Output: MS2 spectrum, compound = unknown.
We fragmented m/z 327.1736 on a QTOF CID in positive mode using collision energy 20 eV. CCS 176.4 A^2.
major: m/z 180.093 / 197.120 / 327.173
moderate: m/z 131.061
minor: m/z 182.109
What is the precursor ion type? [M+H]+
Suggest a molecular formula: C17H19FN6
Connectivity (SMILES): FC1CC(CNCc2cccc3cn[nH]c23)N(c2cccnn2)C1
Identify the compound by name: {[(2S,4S)-4-fluoro-1-(pyridazin-3-yl)pyrrolidin-2-yl]methyl}[(1H-indazol-7-yl)methyl]amine
